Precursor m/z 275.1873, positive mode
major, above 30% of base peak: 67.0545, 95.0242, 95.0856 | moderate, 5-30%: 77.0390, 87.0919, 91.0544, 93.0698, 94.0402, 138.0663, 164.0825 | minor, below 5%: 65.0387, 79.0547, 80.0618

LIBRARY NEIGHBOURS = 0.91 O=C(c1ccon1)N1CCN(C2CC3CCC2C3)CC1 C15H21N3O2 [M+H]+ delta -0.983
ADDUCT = [M+H]+
FORMULA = C15H22N4O
FRAGMENTS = 95.0856 C7H11+, 95.0242 C4H3N2O+, 67.0545 C5H7+
SMILES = O=C(c1cc[nH]n1)N1CCN(C2CC3CCC2C3)CC1
INSTRUMENT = Bruker timsTOF Pro 2
COLLISION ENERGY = 60 eV
CCS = 166.9
